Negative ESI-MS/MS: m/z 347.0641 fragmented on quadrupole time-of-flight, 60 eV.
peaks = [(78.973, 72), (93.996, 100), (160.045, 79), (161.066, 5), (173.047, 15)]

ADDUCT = [M-H]-
NEUTRAL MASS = 348.0711
PRECURSOR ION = C14H17ClFN2O3S-
FORMULA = C14H18ClFN2O3S
NAME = 2-chloro-4-fluoro-N-[(2-methanesulfonamidocyclopentyl)methyl]benzamide
SMILES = CS(=O)(=O)NC1CCCC1CNC(=O)c1ccc(F)cc1Cl
